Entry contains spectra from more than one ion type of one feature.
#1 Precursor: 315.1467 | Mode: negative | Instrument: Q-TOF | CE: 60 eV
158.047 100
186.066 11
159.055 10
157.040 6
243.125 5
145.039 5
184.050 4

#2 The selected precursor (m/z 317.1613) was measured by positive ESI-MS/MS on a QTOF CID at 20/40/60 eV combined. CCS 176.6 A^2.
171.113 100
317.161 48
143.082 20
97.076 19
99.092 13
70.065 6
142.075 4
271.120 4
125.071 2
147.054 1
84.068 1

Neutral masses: 316.1540 from 315.1467 as [M-H]-, 316.1540 from 317.1613 as [M+H]+.
FORMULA	C16H20N4O3
FRAGMENTS	from the [M-H]- precursor, 243.125 C13H15N4O-; 186.066 C10H8N3O-; 159.055 C9H7N2O-; 158.047 C9H6N2O-; 157.040 C9H5N2O-
SMILES	CCOC(=O)N1CCN(Cc2nc3ccccc3c(=O)[nH]2)CC1
NAME	ethyl 4-[(4-oxo-3,4-dihydroquinazolin-2-yl)methyl]piperazine-1-carboxylate
